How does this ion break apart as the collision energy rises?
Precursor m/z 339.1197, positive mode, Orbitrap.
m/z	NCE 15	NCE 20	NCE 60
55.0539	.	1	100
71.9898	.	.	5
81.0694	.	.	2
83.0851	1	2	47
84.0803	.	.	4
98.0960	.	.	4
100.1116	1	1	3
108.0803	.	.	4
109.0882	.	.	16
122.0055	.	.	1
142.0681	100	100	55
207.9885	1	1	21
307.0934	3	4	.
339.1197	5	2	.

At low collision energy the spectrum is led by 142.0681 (C7H12NS+); at high energy, 55.0539 (C4H7+) takes over.
{"adduct": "[M+H]+", "fragments": "207.9885 C9H6NOS2+, 142.0681 C7H12NS+, 83.0851 C6H11+, 55.0539 C4H7+", "formula": "C16H22N2O2S2", "smiles": "c12c(sc(NC(=S)N3CCCC(C)C3)c1C(=O)OC)CCC2"}
